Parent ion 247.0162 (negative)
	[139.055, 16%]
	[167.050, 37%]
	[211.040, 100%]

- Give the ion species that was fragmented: [M+Cl]-
- Top-ranked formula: C13H8O3
- Annotated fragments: 211.040 C13H7O3-, 167.050 C12H7O-
- Loss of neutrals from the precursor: ClH (hydrogen chloride) to 211.040
- Classification: Phenylpropanoids and polyketides > Coumarins and derivatives
- Compound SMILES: O=c1oc2cc(O)ccc2c2ccccc12
- What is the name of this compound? urolithin B
- Typical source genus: Punica
- Instrument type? Orbitrap ID-X
- Energy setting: NCE 60
